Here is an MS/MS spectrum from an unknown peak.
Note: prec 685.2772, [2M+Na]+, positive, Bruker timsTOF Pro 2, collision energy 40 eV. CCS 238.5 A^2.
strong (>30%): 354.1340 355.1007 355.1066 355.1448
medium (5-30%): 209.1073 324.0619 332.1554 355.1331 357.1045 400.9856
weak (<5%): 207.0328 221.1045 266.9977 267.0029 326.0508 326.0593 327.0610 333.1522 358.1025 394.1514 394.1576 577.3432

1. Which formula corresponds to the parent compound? C16H18FN5O2
2. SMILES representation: O=C(NCc1cc[nH]n1)NC1CCCN(c2cccc(F)c2)C1=O
